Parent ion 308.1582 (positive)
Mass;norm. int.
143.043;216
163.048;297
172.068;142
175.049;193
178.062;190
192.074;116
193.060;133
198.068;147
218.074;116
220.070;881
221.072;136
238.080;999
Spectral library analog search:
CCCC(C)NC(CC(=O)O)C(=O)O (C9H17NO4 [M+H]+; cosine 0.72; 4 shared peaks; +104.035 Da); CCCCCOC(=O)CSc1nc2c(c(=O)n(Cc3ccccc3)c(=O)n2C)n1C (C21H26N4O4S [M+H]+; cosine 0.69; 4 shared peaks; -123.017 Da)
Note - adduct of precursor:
[M+H]+
Uncharged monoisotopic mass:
307.1508
Candidate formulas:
C13H20F3N3O2 (+0.5 ppm), C14H24F2NO2P (-1.1 ppm), C16H22FN3S (-3.0 ppm), C13H23F2N3OS (-6.7 ppm), C11H19F6N3 (+8.5 ppm); 21 CHNOPSFCl formulas within 10 ppm
From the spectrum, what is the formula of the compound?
C13H20F3N3O2
Fragmentation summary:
238.080 C8H11F3N3O2+, 220.070 C8H9F3N3O+, 163.048 C6H6F3N2+
Q: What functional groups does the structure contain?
amide, alcohol, pyrazole, trifluoromethyl
Proposed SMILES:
CCC(C)(C)NC(=O)Cn1cc(CCO)c(C(F)(F)F)n1
Which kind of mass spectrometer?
Bruker timsTOF Pro 2
CE:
20/40/60 eV combined
CCS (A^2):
172.0
